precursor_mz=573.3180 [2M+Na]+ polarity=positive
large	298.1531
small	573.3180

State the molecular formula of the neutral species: C15H21N3O2. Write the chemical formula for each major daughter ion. 298.1531 C15H21N3NaO2+. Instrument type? Bruker timsTOF Pro 2. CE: 20/40/60 eV combined. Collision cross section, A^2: 244.1.
